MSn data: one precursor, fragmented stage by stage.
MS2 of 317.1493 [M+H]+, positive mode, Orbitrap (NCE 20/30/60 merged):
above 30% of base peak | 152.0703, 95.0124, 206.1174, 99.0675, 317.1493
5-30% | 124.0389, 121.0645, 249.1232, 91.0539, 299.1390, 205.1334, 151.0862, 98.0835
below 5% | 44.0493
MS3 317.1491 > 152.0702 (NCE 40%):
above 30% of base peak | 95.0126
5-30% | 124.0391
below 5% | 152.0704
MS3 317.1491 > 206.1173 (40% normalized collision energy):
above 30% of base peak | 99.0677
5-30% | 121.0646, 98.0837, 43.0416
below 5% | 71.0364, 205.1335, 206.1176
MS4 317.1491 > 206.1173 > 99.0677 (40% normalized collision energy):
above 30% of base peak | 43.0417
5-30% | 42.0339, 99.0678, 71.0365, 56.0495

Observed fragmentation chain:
C17H21N2O4+ -(C9H11NO2)-> C8H10NO2+
C17H21N2O4+ -(C5H5NO2)-> C12H16NO2+ -(C7H7O)-> C5H9NO+
FORMULA: C17H20N2O4
SMILES: Cc1ccccc1OCC(=O)NCCCNC(=O)c1ccco1
